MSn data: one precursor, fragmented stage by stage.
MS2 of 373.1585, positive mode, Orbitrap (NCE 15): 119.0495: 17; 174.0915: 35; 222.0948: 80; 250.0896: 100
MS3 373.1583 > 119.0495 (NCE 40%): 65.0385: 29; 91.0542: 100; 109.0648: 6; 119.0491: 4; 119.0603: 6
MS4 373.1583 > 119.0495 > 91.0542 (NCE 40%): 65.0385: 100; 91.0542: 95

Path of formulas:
C20H25N2O3S+ -(C12H18N2O2S)-> C8H7O+ -(CO)-> C7H7+
Adduct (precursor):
[M+H]+
Best-fit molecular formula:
C20H24N2O3S
Output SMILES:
COc1ccc(NC(=O)C(CCSC)NC(=O)c2ccc(C)cc2)cc1
